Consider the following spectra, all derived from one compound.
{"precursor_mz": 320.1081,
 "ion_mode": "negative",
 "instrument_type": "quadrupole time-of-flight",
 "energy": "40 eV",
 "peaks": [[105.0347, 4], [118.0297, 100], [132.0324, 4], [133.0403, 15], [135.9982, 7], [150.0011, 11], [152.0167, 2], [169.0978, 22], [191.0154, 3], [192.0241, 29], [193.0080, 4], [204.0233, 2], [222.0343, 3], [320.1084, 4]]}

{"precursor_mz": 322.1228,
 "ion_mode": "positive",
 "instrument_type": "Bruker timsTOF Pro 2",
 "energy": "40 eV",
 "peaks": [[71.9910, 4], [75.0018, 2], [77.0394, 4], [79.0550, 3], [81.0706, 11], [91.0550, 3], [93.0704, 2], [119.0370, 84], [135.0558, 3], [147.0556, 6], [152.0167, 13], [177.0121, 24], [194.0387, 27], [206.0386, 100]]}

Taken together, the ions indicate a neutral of 321.1154 from 320.1081 as [M-H]-, 321.1155 from 322.1228 as [M+H]+.
What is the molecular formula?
C15H19N3O3S
Key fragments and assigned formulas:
from the [M-H]- precursor, 192.0241 C8H6N3OS-, 135.9982 C5H2N3S-
Which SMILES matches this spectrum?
Oc1ccc(-c2nnc(NCCC3(O)CCOCC3)s2)cc1
